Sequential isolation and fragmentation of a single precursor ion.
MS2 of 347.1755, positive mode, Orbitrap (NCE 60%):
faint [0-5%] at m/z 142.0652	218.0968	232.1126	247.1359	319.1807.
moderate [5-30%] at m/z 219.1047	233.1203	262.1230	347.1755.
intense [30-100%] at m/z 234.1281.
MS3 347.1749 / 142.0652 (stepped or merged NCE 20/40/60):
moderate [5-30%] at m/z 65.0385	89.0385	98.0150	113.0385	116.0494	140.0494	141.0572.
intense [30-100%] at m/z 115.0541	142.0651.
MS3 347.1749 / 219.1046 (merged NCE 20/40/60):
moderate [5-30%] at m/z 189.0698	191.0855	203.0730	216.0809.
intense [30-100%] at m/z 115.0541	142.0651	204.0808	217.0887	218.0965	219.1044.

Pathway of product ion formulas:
C22H23N2O2+, minus C12H15NO2 gives C10H8N+
C22H23N2O2+, minus C6H10NO2 gives C16H13N+
Ionization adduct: [M+H]+
Neutral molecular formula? C22H22N2O2
Can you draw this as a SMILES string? c1(C)ccc(-c2cc(C(=O)N3CCOCC3)c3cccc(C)c3n2)cc1
